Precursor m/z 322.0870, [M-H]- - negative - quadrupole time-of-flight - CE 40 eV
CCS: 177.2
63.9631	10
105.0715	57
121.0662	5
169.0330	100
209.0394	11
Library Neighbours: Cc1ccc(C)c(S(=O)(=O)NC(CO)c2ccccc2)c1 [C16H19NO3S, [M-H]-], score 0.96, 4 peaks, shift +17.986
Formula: C14H17N3O4S
Fragments: 169.0330 C8H9O2S-; 105.0715 C8H9-; 63.9631 O2S-
Smiles: [nH]1nc(C(=O)OCC)cc1NS(=O)(=O)c1cc(C)ccc1C
